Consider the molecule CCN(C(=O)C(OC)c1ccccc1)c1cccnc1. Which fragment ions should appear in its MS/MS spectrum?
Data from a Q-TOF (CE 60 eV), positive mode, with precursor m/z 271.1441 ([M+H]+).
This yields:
77.039: 100 C6H5+;
91.055: 94 C7H7+;
93.071: 7 C7H9+;
105.034: 59 C7H5O+;
107.061: 16 C6H7N2+;
121.065: 43 C8H9O+
Ion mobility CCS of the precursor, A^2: 164.6
